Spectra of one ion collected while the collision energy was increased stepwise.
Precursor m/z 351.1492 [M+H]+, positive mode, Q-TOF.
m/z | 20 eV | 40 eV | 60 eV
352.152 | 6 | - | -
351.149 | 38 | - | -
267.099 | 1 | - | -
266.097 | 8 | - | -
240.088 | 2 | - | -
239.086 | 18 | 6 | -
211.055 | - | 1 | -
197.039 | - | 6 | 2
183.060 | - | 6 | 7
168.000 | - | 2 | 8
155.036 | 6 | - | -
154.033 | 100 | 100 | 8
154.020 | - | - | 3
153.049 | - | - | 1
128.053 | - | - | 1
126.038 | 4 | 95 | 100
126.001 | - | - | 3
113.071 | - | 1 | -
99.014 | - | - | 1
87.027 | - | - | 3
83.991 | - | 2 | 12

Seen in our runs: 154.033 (C7H8NOS+) tops the low-energy scan, 126.038 (C6H8NS+) tops the high-energy scan.
Q: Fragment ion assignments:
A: 239.086 C11H15N2O2S+; 154.033 C7H8NOS+; 126.038 C6H8NS+; 83.991 C3H2NS+
Q: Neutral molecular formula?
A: C16H22N4O3S
Q: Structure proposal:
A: CCCc1ncc(C(=O)N2CCOCC2c2nnc(C(C)C)o2)s1
